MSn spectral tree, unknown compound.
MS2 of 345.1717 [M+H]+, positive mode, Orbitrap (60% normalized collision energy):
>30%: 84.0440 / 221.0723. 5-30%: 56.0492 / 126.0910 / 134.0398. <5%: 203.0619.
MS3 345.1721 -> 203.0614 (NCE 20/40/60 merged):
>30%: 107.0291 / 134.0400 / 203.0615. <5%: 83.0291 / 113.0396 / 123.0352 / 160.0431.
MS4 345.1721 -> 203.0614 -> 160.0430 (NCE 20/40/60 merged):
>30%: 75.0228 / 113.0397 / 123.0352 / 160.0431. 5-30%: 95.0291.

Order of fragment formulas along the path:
C18H22FN4O2+ -(C7H14N2O)-> C11H8FN2O+ -(C2H3O)-> C9H5FN2+
Top-ranked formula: C18H21FN4O2. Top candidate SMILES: C1C(=O)N(C(C)C)CC1NC(=O)c1cc(-c2ccc(F)cc2)n(C)n1. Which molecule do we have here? 5-(4-fluorophenyl)-1-methyl-N-[5-oxo-1-(propan-2-yl)pyrrolidin-3-yl]-1H-pyrazole-3-carboxamide.
